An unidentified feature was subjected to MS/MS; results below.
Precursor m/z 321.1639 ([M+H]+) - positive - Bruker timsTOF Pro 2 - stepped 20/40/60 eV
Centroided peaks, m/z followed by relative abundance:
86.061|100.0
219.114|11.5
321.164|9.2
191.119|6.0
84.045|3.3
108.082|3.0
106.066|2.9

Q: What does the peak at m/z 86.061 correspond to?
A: C4H8NO+
Q: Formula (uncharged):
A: C17H24N2O2S
Q: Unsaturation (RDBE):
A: 7
Q: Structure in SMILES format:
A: O=C(Nc1cccc(CSC2CCCC2)c1)C1COCCN1
Q: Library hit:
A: N-{3-[(cyclopentylsulfanyl)methyl]phenyl}morpholine-3-carboxamide
